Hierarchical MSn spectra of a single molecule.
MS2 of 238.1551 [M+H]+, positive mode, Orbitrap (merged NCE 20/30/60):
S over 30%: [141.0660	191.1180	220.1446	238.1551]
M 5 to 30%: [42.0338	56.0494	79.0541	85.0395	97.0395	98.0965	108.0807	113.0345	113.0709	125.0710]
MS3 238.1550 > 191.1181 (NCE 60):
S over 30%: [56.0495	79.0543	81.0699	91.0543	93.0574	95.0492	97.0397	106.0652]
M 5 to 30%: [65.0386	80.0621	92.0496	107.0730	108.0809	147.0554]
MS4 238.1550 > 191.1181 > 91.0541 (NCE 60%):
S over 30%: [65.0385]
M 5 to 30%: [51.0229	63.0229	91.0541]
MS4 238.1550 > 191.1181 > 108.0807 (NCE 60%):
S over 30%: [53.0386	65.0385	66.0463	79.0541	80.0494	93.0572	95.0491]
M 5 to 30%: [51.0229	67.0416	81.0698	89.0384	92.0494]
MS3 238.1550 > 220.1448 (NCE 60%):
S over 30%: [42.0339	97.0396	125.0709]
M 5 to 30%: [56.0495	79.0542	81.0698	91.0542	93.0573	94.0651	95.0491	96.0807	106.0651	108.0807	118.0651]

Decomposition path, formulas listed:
C12H20N3O2+ -(CH5NO)-> C11H15N2O+ -(C4H8N2O)-> C7H7+
C12H20N3O2+ -(CH5NO)-> C11H15N2O+ -(C4H5NO)-> C7H10N+
C12H20N3O2+ -(H2O)-> C12H18N3O+
Question: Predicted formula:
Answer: C12H19N3O2
Question: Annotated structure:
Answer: CCn1cc2c(n1)C(O)CC1(CCNCC1)O2
